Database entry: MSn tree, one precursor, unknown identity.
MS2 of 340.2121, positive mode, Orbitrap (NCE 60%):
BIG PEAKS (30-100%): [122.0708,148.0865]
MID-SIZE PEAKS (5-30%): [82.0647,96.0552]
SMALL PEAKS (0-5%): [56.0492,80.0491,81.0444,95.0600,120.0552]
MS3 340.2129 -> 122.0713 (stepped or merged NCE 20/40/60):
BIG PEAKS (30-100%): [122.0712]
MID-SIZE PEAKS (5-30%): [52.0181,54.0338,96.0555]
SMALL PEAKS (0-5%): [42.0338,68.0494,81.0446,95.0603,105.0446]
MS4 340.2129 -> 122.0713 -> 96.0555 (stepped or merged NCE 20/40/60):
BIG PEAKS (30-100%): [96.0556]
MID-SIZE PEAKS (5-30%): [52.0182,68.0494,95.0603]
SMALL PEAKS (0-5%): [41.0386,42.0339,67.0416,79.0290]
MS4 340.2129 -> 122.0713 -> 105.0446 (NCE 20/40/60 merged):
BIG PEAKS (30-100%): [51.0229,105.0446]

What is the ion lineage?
C19H26N5O+ -(C13H18N2O)-> C6H8N3+ -(C2H2)-> C4H6N3+
C19H26N5O+ -(C13H18N2O)-> C6H8N3+ -(H3N)-> C6H5N2+
ADDUCT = [M+H]+
FORMULA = C19H25N5O
SMILES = Cc1cc(C)c(NC(=O)CN2CCN(c3cccnn3)CC2)c(C)c1
